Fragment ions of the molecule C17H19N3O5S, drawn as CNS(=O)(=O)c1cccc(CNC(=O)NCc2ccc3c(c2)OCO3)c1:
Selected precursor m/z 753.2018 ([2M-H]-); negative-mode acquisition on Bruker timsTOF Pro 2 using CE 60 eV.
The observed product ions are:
m/z | 93.995 | 118.028 | 121.028 | 135.093 | 136.038 | 136.041 | 148.040 | 170.028 | 182.028 | 197.040 | 199.055 | 200.036 | 211.019 | 225.033 | 226.082 | 376.097
int | 4 | 3 | 3 | 11 | 3 | 15 | 12 | 18 | 3 | 34 | 97 | 3 | 4 | 100 | 3 | 55
assignment | CH4NO2S- | - | C7H5O2- | C8H11N2- | - | C7H6NO2- | C8H6NO2- | C7H8NO2S- | C8H8NO2S- | - | - | - | - | C9H9N2O3S- | - | C17H18N3O5S-
